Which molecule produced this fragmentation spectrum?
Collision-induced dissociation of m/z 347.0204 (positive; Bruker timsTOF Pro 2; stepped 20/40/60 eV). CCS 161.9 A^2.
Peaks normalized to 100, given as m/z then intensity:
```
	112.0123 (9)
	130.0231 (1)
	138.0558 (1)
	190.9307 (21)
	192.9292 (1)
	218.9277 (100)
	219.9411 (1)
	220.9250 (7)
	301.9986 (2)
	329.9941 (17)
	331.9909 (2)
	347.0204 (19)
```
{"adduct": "[M+H]+", "neutral_losses": "H3N (ammonia) to 329.9941", "formula": "C13H13BrF2N2O2", "smiles": "CC1CN(C(=O)c2cc(F)c(F)cc2Br)CC1C(N)=O"}
